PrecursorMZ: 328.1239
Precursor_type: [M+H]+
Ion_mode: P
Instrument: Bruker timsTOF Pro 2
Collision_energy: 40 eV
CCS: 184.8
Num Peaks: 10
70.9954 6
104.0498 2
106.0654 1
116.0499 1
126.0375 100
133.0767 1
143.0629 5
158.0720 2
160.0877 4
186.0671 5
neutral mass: 327.1154
precursor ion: C16H18N5OS+
formula: C16H17N5OS
rdbe: 11
groups: urea; benzene ring; pyrazole; thiazole
smiles: CCc1nc(CNC(=O)Nc2cnn(-c3ccccc3)c2)cs1
